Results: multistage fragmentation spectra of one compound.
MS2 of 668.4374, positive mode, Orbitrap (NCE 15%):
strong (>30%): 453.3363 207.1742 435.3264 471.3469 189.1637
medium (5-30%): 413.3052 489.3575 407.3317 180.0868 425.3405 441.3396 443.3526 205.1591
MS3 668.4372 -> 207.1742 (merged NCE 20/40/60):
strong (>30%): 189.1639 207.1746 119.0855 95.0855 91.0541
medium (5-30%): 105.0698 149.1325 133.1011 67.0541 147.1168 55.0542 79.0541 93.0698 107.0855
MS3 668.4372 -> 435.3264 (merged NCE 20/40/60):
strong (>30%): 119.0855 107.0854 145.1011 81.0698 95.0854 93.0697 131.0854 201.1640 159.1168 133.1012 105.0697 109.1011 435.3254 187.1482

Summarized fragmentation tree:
C36H62NO10+ -(C22H39NO9)-> C14H23O+
C36H62NO10+ -(C6H19NO8)-> C30H43O2+
{"adduct": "[M+NH4]+", "formula": "C36H58O10", "class": "Lipids and lipid-like molecules > Prenol lipids > Terpene glycosides", "np_class": "Terpenoids > Triterpenoids > Ursane and Taraxastane triterpenoids", "smiles": "OC1(C)C(C)CCC2(C(=O)OC3OC(CO)C(O)C(O)C3O)CCC3(C)C(=CCC4C5(C)CCC(O)C(C)(CO)C5CCC43C)C21", "name": "Pedunculoside"}
